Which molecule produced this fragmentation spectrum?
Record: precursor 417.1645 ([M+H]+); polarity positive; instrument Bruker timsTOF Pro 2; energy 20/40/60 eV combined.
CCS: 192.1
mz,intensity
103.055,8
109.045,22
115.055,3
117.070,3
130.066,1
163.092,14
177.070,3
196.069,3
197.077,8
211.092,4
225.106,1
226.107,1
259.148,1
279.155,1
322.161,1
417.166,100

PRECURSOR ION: C22H26FN2O3S+
DIAGNOSTIC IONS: 109.045 = fluorobenzyl
FORMULA: C22H25FN2O3S
GROUPS: amide; sulfonamide; benzene ring; aryl fluoride
NAME: 2-[1-(2-fluorophenyl)cyclopentanecarbonyl]-N-methyl-1,2,3,4-tetrahydroisoquinoline-5-sulfonamide
SMILES: CNS(=O)(=O)c1cccc2c1CCN(C(=O)C1(c3ccccc3F)CCCC1)C2
